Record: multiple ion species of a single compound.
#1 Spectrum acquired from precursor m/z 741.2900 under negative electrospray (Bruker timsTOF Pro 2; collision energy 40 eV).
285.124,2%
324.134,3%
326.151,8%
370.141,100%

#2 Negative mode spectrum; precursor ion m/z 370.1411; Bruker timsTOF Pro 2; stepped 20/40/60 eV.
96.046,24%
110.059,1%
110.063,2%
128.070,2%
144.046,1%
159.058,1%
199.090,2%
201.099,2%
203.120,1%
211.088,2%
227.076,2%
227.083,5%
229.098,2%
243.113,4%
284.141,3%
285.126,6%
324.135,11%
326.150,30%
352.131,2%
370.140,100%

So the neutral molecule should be 371.1486 from 741.2900 as [2M-H]-, 371.1484 from 370.1411 as [M-H]-.
- Molecular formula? C19H21N3O5
- Exercise: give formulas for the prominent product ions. from the [2M-H]- precursor, 370.141 C19H20N3O5-; 326.151 C18H20N3O3-
- Known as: 1-[3-(2,4-dimethyl-1,3-oxazole-5-amido)benzoyl]piperidine-2-carboxylic acid
- Connectivity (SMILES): Cc1nc(C)c(C(=O)Nc2cccc(C(=O)N3CCCCC3C(=O)O)c2)o1
